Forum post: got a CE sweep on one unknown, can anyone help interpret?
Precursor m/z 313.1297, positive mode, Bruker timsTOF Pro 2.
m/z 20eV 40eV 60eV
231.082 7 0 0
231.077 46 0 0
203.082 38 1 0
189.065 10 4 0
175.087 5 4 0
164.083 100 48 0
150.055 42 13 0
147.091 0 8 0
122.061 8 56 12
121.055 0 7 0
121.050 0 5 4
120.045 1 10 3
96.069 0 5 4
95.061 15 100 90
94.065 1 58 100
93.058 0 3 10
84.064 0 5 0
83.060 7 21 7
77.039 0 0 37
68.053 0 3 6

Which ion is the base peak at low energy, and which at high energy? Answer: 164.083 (C8H10N3O+) and 94.065 (C6H8N+), respectively.
- Determine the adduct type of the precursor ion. [M+H]+
- Base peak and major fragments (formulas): 231.077 C12H11N2O3+; 203.082 C11H11N2O2+; 164.083 C8H10N3O+; 150.055 C8H8NO2+; 122.061 C7H8NO+; 95.061 C5H7N2+; 94.065 C6H8N+; 93.058 C6H7N+
- Anyone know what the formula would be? C16H16N4O3
- Translate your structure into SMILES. Cc1cnn(Cc2cc(C(=O)Nc3c(C)cccc3O)no2)c1
- Which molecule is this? N-(2-hydroxy-6-methylphenyl)-5-[(4-methyl-1H-pyrazol-1-yl)methyl]-1,2-oxazole-3-carboxamide
